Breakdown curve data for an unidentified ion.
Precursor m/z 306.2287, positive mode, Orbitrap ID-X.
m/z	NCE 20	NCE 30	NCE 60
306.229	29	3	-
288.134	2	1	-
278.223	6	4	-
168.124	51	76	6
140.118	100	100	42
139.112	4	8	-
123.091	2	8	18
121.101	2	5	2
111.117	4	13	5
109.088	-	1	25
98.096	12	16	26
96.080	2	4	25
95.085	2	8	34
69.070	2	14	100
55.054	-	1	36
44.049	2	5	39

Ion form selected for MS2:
[M+H]+
List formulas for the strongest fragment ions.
168.124 C7H14N5+, 111.117 C8H15+, 109.088 C7H11N+, 98.096 C6H12N+, 96.080 C6H10N+, 95.085 C7H11+, 69.070 C5H9+, 55.054 C4H7+
What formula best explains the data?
C16H27N5O
Output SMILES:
C1CCC(C)C(CC(=O)N2CCCC(Cc3nn[nH]n3)C2)C1
